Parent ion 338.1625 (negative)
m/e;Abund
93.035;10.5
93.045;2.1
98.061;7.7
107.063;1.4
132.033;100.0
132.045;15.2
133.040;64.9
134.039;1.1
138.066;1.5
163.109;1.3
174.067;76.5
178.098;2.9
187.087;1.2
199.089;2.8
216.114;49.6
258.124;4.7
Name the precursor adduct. [M-H]-
Which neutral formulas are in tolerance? C18H21N5O2 (+0.7 ppm), C17H25NO6 (+4.7 ppm), C15H27F2NO3S (+5.3 ppm); 32 CHNOPSFCl formulas within 10 ppm
Formula: C18H21N5O2
Annotate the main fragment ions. 258.124 C14H16N3O2-; 216.114 C12H14N3O-; 174.067 C9H8N3O-; 133.040 C7H5N2O-; 132.045 C8H6NO-; 98.061 C5H8NO-; 93.035 C6H5O-
State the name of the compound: N-[1-(1,3-benzoxazol-2-yl)-5-methylpyrrolidin-3-yl]-3-(1H-pyrazol-4-yl)propanamide
Tentative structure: CC1CC(NC(=O)CCc2cn[nH]c2)CN1c1nc2ccccc2o1
Instrument: Bruker timsTOF Pro 2
Collision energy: 40 eV
CCS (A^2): 188.5
